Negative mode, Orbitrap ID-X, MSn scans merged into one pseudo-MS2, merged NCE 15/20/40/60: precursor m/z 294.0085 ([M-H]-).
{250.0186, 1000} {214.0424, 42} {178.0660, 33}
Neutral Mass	295.0167
Formula	C14H11Cl2NO2
Fragments	250.0186 C13H10Cl2N-; 214.0424 C13H9ClN-; 178.0660 C13H8N-
Rdbe	9
Name	diclofenac
Smiles	O=C(O)Cc1ccccc1Nc1c(Cl)cccc1Cl
